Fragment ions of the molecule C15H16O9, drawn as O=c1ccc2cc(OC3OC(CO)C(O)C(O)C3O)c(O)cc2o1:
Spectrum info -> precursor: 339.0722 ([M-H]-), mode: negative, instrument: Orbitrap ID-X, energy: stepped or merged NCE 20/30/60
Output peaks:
-----
ion 89.0393: 4
ion 104.0265: 2
ion 105.0342: 8
ion 133.0292: 20 <C8H5O2->
ion 149.0243: 2 <C8H5O3->
ion 177.0191: 100 <C9H5O4->
ion 339.0706: 27 <C15H15O9->
-----
